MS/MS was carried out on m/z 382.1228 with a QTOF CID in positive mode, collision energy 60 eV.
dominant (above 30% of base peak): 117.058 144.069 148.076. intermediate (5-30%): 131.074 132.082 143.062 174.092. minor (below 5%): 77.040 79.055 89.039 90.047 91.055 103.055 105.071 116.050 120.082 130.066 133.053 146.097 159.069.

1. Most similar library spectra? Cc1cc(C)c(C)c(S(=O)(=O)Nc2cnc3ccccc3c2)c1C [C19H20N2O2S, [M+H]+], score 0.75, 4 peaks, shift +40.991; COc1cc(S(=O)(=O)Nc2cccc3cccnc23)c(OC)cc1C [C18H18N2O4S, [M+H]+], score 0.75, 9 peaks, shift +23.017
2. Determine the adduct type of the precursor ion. [M+H]+
3. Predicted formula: C20H19N3O3S
4. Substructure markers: 91.055 = benzyl/tropylium
5. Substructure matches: amide; aniline nitrogen; sulfonamide; benzene ring; pyridine
6. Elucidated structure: CC(=O)N1c2ccc(S(=O)(=O)Nc3cccc4cccnc34)cc2CC1C
7. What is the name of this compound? 1-acetyl-2-methyl-N-(quinolin-8-yl)-2,3-dihydro-1H-indole-5-sulfonamide
